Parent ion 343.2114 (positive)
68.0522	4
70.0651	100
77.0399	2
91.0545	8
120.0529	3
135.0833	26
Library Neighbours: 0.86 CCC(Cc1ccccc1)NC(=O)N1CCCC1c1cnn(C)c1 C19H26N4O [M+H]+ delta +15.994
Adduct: [M+H]+
Formula: C19H26N4O2
Diagnostic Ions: 91.0545 = benzyl/tropylium; 77.0399 = phenyl; 70.0651 = pyrrolinium (proline/pyrrolidine immonium)
Smiles: COc1ccc(CNC(=O)N2CCCC2c2c(C)n[nH]c2C)cc1C
Instrument: Bruker timsTOF Pro 2
Collision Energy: 60 eV
Ccs: 210.7
